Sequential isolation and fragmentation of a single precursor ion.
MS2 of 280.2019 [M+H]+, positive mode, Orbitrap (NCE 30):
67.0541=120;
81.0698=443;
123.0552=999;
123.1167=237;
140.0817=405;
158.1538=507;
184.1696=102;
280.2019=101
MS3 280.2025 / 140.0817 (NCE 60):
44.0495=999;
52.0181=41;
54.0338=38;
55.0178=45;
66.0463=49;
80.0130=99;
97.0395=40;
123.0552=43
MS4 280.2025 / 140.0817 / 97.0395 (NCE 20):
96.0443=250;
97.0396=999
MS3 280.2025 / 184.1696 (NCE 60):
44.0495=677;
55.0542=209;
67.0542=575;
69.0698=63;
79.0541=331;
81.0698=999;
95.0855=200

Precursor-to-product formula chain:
C15H26N3O2+, minus C9H16O gives C6H10N3O+, minus C2H5N gives C4H5N2O+
C15H26N3O2+, minus C4H4N2O gives C11H22NO+
Q: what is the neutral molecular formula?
C15H25N3O2
Give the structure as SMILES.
CC(NC(CCO)C1CCCCC1)c1ccc(=O)[nH]n1
What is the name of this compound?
6-{1-[(1-cyclohexyl-3-hydroxypropyl)amino]ethyl}-2,3-dihydropyridazin-3-one
